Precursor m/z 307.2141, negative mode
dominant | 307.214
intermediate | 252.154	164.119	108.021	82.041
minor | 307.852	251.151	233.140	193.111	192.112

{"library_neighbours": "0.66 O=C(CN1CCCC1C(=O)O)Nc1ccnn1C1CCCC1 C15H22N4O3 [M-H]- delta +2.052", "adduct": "[M-H]-", "formula": "C16H28N4O2", "rdbe": "5", "name": "N-[1-(butan-2-yl)-1H-pyrazol-5-yl]-2-(2-ethylmorpholin-4-yl)propanamide", "smiles": "CCC1CN(C(C)C(=O)Nc2ccnn2C(C)CC)CCO1", "instrument": "Bruker timsTOF Pro 2", "collision_energy": "20/40/60 eV combined", "ccs": "188.2"}
